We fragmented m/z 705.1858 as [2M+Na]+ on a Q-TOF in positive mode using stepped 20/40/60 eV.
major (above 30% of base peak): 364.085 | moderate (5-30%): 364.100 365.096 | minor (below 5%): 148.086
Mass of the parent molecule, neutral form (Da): 341.0976. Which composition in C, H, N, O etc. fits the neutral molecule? C18H13F2N3O2. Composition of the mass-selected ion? C36H26F4N6NaO4+. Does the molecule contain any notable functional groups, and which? amide; benzene ring; pyrimidine; aryl fluoride. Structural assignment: Cc1cc(=O)[nH]c(-c2cccc(NC(=O)c3ccc(F)c(F)c3)c2)n1.
